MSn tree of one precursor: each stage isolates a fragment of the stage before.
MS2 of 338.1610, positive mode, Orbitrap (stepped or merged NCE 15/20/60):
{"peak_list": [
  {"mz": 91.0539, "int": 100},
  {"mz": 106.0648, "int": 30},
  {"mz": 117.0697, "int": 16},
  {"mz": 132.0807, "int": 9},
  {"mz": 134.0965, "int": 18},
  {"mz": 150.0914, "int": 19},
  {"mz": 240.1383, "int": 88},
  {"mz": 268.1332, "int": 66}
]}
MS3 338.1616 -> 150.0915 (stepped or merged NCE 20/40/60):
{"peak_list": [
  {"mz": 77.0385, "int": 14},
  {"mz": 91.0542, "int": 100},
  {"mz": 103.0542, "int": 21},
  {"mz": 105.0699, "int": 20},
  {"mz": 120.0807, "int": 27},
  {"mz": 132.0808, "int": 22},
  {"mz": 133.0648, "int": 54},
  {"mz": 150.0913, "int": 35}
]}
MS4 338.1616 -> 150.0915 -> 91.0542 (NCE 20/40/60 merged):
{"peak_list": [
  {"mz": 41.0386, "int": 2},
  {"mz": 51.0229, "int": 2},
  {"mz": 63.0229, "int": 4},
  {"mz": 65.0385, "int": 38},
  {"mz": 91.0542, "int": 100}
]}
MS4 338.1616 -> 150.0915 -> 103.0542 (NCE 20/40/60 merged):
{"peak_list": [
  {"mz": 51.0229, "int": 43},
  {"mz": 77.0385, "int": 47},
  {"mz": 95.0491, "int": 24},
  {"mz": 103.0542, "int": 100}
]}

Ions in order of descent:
C18H20N5O2+ -(C9H8N4O)-> C9H12NO+ -(C2H5NO)-> C7H7+
C18H20N5O2+ -(C9H8N4O)-> C9H12NO+ -(CH5NO)-> C8H7+
1. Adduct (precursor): [M+H]+
2. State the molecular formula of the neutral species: C18H19N5O2
3. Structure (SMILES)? OCC(Cc1ccccc1)NC(=O)C(c1ccccc1)n1cnnn1
